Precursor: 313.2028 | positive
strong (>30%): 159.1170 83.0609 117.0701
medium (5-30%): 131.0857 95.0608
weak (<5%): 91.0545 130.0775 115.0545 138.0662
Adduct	[M+H]+
Formula	C18H24N4O
Groups	urea, benzene ring, pyrazole
Smiles	Cc1n[nH]cc1CNC(=O)NC(C)c1ccc2c(c1)CCCC2
Name	3-[(3-methyl-1H-pyrazol-4-yl)methyl]-1-[1-(5,6,7,8-tetrahydronaphthalen-2-yl)ethyl]urea
Instrument	Bruker timsTOF Pro 2
Collision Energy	40 eV
Ccs	179.9
